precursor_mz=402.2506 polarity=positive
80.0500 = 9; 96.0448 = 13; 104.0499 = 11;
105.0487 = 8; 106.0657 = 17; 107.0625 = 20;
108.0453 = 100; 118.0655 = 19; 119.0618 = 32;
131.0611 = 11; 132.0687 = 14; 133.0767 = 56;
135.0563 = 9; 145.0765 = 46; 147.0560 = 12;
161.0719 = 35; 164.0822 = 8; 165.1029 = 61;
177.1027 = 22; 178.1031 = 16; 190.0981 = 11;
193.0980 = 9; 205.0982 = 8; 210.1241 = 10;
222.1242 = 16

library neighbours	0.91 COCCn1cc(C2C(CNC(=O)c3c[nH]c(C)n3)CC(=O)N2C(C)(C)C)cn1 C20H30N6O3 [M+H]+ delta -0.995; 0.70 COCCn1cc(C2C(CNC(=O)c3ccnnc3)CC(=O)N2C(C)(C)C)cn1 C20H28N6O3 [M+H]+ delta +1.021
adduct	[M+H]+
candidate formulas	C21H31N5O3 (+1.6 ppm), C12H36N9O2PS (-4.3 ppm), C21H34ClF2N3 (+6.0 ppm), C18H35N5O3S (-6.8 ppm); 46 CHNOPSFCl formulas within 10 ppm
formula	C21H31N5O3
fragments	165.1029 C9H13N2O+; 133.0767 C8H9N2+; 108.0453 C6H6NO+
smiles	N(CC1CC(=O)N(C(C)(C)C)C1c1cnn(CCOC)c1)C(=O)c1cccn1C
instrument	Bruker timsTOF Pro 2
collision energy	60 eV
ccs	198.0
